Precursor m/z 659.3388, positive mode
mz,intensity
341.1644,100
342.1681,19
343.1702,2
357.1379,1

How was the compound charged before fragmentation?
[2M+Na]+
MolecularFormula:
C18H23FN2O2
Instrument:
Bruker timsTOF Pro 2
Collision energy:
20/40/60 eV combined
Collision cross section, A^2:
250.0
